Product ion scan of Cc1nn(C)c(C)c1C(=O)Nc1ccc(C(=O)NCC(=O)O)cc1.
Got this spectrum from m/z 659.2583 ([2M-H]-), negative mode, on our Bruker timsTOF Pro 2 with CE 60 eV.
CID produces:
mz <- c(109.076, 118.030, 134.072, 149.072, 175.051, 228.114, 257.140, 258.125, 267.125, 283.121, 285.136)
intensity <- c(4, 3, 3, 4, 6, 50, 4, 6, 2, 5, 100)
assignment <- c("C6H9N2-", "C7H4NO-", "C7H8N3-", "C8H9N2O-", "C9H7N2O2-", "C13H14N3O-", "C14H17N4O-", "C14H16N3O2-", "C15H15N4O-", "C15H15N4O2-", "C15H17N4O2-")
Ion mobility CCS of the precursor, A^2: 252.5
